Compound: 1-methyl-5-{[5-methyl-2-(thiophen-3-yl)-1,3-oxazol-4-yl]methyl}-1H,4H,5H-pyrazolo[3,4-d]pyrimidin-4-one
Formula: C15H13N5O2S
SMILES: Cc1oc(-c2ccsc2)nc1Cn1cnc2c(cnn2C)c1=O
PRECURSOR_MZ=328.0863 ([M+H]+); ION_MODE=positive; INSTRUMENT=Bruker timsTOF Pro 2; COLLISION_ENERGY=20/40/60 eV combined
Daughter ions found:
110.006   0.57
112.002   0.03
178.033   1.00 [C9H8NOS+]
180.029   0.06 [C9H2N5+]
328.086   0.08 [C15H14N5O2S+]
